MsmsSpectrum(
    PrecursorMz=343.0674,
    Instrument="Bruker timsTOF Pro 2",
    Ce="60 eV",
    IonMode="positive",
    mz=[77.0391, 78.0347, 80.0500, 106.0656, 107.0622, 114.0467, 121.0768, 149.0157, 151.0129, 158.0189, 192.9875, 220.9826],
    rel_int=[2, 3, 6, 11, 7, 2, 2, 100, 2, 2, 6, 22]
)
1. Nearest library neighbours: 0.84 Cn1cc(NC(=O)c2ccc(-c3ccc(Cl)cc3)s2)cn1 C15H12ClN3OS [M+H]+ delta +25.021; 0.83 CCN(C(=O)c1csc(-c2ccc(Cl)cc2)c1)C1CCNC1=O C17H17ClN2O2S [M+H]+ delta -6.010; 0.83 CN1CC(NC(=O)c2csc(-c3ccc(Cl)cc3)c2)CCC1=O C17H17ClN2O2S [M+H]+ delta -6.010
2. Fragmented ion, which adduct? [M+H]+
3. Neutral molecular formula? C18H15ClN2OS
4. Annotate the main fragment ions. 220.9826 C11H6ClOS+; 106.0656 C7H8N+; 80.0500 C5H6N+
5. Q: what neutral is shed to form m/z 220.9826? C7H10N2
6. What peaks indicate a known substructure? 77.0391 = phenyl
7. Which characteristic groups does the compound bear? amide; benzene ring; pyridine; thiophene; aryl chloride
8. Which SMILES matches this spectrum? CC(NC(=O)c1ccc(-c2ccc(Cl)cc2)s1)c1cccnc1
